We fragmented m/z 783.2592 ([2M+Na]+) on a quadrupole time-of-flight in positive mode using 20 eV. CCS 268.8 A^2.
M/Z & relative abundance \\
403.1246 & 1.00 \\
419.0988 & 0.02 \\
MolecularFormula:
C19H19F3N2O3
